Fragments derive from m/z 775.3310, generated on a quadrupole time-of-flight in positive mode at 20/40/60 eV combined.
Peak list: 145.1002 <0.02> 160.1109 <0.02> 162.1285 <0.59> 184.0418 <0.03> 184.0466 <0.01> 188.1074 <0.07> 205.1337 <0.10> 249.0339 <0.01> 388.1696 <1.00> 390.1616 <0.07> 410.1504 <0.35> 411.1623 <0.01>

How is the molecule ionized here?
[2M+H]+
Elemental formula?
C20H25N3O3S
What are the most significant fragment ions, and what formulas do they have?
205.1337 C12H17N2O+; 188.1074 C12H14NO+; 162.1285 C11H16N+
Structural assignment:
CC(NC(=O)N1CCC(c2ccccc2)CC1)c1cccc(S(N)(=O)=O)c1
